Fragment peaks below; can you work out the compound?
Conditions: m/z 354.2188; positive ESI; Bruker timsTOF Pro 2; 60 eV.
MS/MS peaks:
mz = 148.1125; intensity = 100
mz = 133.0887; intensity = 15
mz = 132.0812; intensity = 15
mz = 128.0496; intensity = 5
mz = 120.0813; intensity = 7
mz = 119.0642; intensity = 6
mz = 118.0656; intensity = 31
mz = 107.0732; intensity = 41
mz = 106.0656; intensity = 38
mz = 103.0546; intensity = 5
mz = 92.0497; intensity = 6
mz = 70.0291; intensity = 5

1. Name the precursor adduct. [M+H]+
2. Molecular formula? C21H27N3O2
3. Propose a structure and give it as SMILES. Cc1cccnc1C(NC(=O)N1CCOCC1c1ccccc1)C(C)C
4. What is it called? N-[2-methyl-1-(3-methylpyridin-2-yl)propyl]-3-phenylmorpholine-4-carboxamide
